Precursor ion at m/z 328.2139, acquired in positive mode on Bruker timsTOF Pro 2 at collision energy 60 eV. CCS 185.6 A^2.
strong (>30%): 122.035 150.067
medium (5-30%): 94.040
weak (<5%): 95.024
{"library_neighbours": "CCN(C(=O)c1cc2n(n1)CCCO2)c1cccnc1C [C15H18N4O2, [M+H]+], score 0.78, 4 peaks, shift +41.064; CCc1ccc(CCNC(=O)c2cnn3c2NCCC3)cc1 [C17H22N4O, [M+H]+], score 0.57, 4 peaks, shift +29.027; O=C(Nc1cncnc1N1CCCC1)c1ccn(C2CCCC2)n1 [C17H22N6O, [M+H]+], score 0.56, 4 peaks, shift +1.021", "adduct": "[M+H]+", "candidate_formulas": "C18H25N5O (+2.2 ppm), C18H33NS2 (+3.6 ppm), C15H31F2NO2S (+6.9 ppm); 17 CHNOPSFCl formulas within 10 ppm", "formula": "C18H25N5O", "groups": "amide; tertiary amine; benzene ring; pyrazole", "smiles": "c1cc(C(CNC(=O)c2cnn3c2NCCC3)N(C)C)ccc1C", "name": "N-[2-(dimethylamino)-2-(4-methylphenyl)ethyl]-4H,5H,6H,7H-pyrazolo[1,5-a]pyrimidine-3-carboxamide"}
